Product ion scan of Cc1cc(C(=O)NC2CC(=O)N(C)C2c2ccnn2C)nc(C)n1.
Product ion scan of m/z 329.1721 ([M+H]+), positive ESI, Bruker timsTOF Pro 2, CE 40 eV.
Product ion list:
96.045 <16%> = C5H6NO+
107.061 <100%> = C6H7N2+
109.076 <34%> = C6H9N2+
119.061 <22%> = C7H7N2+
121.076 <14%> = C7H9N2+
134.072 <14%> = C7H8N3+
147.055 <12%> = C8H7N2O+
150.103 <12%> = C8H12N3+
162.067 <40%> = C8H8N3O+
178.098 <55%> = C9H12N3O+
190.061 <25%> = C9H8N3O2+
229.109 <20%> = C12H13N4O+
252.124 <38%> = C14H14N5+
254.140 <16%> = C14H16N5+
270.135 <31%> = C14H16N5O+
280.119 <12%> = C15H14N5O+
CCS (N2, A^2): 187.5
